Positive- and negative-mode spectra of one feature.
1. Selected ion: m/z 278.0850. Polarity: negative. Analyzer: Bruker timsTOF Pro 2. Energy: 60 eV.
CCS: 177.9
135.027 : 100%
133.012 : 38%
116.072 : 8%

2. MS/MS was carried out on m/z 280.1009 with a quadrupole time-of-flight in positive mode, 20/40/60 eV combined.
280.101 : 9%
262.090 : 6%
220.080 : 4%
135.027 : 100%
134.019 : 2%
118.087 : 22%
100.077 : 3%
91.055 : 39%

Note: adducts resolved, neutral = 279.0923 from 278.0850 as [M-H]-, 279.0936 from 280.1009 as [M+H]+.
Formula	C14H17NO3S
Fragments	from the [M+H]+ precursor, 262.090 C14H16NO2S+, 220.080 C12H14NOS+, 135.027 C8H7S+, 118.087 C5H12NO2+, 91.055 C7H7+
Smiles	C(CN(CC)C(=O)C1CSc2ccccc21)C(=O)O
